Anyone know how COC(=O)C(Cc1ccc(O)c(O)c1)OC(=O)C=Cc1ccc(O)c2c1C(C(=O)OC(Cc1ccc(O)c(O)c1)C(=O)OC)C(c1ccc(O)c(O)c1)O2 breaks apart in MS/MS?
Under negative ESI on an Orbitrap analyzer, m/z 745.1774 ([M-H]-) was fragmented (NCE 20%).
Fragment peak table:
strong (>30%): 533.1087
medium (5-30%): 321.0396 339.0502 507.1280 745.1792
